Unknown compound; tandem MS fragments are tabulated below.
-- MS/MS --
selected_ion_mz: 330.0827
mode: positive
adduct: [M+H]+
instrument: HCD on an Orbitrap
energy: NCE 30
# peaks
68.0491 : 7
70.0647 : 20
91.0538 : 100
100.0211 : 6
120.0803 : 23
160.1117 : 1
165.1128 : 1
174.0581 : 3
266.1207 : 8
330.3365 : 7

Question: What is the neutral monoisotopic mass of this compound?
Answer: 329.0756
Question: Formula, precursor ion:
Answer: C14H20NO4S2+
Question: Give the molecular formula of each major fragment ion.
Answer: 174.0581 C7H12NO2S+; 100.0211 C4H6NS+; 91.0538 C7H7+; 70.0647 C4H8N+; 68.0491 C4H6N+
Question: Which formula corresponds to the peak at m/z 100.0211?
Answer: C4H6NS+
Question: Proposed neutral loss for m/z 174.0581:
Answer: C7H8O2S
Question: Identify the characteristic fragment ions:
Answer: 91.0538 = benzyl/tropylium, 70.0647 = pyrrolinium (proline/pyrrolidine immonium)
Question: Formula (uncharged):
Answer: C14H19NO4S2
Question: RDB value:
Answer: 6
Question: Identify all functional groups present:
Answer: ester; methoxy; sulfonamide; thioether; benzene ring; pyrrolidine
Question: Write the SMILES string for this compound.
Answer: COC(=O)CSC1CCN(S(=O)(=O)Cc2ccccc2)C1
